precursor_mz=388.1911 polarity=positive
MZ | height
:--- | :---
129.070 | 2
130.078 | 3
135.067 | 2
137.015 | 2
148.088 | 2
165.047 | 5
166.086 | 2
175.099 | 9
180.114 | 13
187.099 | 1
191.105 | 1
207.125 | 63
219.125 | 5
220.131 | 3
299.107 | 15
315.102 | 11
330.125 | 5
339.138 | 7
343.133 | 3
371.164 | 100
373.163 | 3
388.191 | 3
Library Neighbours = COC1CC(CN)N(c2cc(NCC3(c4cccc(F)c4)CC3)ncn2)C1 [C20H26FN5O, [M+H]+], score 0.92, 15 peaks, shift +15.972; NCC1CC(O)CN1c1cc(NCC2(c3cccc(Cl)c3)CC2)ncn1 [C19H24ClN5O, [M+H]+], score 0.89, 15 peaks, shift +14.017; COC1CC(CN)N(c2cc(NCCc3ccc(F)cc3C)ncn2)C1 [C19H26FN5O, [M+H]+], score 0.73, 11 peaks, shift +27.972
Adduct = [M+H]+
Neutral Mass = 387.1826
Candidate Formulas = C17H35ClFNOS2 (+1.4 ppm), C20H26ClN5O (+3.2 ppm), C13H29N3O10 (-3.8 ppm); 74 CHNOPSFCl formulas within 10 ppm
Formula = C20H26ClN5O
Smiles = COC1CC(CN)N(c2cc(NCC3(c4cccc(Cl)c4)CC3)ncn2)C1
Instrument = Bruker timsTOF Pro 2
Collision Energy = 40 eV
Ccs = 187.8
